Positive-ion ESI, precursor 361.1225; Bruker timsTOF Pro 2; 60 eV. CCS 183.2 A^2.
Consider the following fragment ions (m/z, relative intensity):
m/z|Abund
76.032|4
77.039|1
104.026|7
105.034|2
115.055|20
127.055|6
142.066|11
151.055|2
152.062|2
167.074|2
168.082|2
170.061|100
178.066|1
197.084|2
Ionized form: [M+H]+. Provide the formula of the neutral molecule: C18H20N2O4S. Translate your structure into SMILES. O=C(Nc1ccccc1)c1cccc(S(=O)(=O)N2CCCC(O)C2)c1.
